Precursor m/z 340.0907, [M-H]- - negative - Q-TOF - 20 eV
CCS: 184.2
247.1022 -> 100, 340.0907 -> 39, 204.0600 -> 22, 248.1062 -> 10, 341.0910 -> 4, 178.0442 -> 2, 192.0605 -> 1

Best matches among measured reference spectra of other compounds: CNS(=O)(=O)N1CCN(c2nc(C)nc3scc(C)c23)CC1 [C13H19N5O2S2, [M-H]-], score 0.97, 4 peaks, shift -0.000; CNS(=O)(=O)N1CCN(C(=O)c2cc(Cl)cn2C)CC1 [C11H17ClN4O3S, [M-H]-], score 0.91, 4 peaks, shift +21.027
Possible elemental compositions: C13H19N5O2S2 (-0.1 ppm), C8H20ClF3N5O2P (-4.5 ppm), C12H15F4N3O4 (-5.5 ppm); 79 CHNOPSFCl formulas within 10 ppm
Formula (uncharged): C13H19N5O2S2
Which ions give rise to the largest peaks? 247.1022 C12H15N4S-, 204.0600 C10H10N3S-
Structural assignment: c1(CC)cc2c(N3CCN(S(=O)(=O)NC)CC3)ncnc2s1
